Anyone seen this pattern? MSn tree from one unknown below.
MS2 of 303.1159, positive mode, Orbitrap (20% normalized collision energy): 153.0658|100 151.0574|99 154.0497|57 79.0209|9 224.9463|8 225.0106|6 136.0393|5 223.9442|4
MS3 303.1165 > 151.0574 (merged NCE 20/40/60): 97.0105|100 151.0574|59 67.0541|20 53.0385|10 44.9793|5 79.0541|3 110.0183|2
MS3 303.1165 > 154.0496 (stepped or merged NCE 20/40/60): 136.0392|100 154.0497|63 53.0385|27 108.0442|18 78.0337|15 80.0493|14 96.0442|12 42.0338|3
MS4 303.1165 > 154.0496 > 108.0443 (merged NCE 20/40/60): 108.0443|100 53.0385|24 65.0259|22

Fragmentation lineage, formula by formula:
C16H19N2O2S+ -(C7H8N2O2)-> C9H11S+
Q: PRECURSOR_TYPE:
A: [M+H]+
Q: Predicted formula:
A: C16H18N2O2S
Q: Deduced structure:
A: N(C(=O)c1cccn(C)c1=O)C1(c2cccs2)CCCC1
